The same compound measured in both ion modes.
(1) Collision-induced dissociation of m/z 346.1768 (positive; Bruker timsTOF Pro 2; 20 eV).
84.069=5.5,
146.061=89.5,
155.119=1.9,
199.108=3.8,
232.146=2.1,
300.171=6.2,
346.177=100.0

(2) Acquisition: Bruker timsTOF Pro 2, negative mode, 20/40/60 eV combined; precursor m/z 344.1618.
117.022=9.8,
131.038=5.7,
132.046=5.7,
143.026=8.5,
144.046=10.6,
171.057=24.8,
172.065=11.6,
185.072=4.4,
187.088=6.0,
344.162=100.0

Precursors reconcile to 345.1695 from 346.1768 as [M+H]+; 345.1691 from 344.1618 as [M-H]-.
Elemental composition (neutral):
C18H23N3O4
Formula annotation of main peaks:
from the [M+H]+ precursor, 300.171 C17H22N3O2+; 199.108 C9H15N2O3+; 146.061 C9H8NO+; 84.069 C4H8N2+
Resolved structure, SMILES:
COc1ccc(CN2CCN(C3(C(=O)O)CCOC3)CC2)cc1C#N
